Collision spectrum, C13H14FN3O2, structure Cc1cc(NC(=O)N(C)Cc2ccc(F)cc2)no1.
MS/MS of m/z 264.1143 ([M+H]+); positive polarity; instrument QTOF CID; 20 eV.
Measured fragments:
- abundant [over 30%]: 109.045 [C7H6F+]
- less abundant [5 to 30%]: 207.094
- low abundance [up to 5%]: 111.055,264.115 [C13H15FN3O2+],165.082 [C9H10FN2+],178.067
